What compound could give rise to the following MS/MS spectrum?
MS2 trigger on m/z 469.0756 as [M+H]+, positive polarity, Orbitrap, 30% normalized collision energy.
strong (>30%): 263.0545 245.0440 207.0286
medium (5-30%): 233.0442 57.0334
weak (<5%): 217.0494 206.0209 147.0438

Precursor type [M+H]+; M(neutral) = 469.0756 - 1.0073 = 468.0683 Da.
Tolerance 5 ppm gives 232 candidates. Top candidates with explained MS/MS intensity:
C18H17ClN4O9 -0.2 ppm, 100%
C17H17N4O10P +0.2 ppm, 100%
C22H11F3N4O5 +0.4 ppm, 100%
C18H16F4O10 +0.8 ppm, 100%
C23H16O11 -2.0 ppm, 100%
Result: C23H16O11 (-2.0 ppm, RDBE 16). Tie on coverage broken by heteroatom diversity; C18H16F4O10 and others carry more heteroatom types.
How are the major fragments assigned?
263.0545 C13H11O6+, loss of C10H6O5
245.0440 C13H9O5+, loss of C10H8O6
233.0442 C12H9O5+, loss of C11H8O6
217.0494 C12H9O4+, loss of C11H8O7
207.0286 C10H7O5+, loss of C13H10O6
57.0334 C3H5O+, loss of C20H12O10
Interpreted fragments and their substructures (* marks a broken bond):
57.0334 *CC(O)C*
The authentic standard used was cromolyn, C23H16O11, SMILES O=C(O)c1cc(=O)c2c(OCC(O)COc3cccc4oc(C(=O)O)cc(=O)c34)cccc2o1.
Structural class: 1-benzopyrans
